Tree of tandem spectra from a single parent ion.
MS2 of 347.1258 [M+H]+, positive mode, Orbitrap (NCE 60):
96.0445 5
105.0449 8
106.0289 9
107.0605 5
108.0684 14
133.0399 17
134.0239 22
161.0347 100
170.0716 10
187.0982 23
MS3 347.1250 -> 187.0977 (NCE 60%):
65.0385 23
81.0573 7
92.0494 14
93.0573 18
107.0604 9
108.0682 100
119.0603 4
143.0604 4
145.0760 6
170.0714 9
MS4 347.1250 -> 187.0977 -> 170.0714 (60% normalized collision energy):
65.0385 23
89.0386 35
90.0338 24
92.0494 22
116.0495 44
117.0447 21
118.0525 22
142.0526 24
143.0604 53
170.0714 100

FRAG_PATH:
C18H15N6O2+ -(C8H4N2O2)-> C10H11N4+ -(H3N)-> C10H8N3+
Question: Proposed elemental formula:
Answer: C18H14N6O2
Question: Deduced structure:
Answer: O=C(Nc1ccc(Nc2ncccn2)cc1)c1cn[nH]c1-c1ccco1
